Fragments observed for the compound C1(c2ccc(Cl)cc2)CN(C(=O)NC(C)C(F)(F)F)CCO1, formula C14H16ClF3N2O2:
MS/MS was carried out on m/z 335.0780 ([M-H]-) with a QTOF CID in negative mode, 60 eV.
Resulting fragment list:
>30%: [111.0007]
5-30%: [68.9947 68.9970 92.0323 118.0108 125.0152 153.0088 153.0112 153.0136 153.0167 167.0426]
<5%: [150.0118]
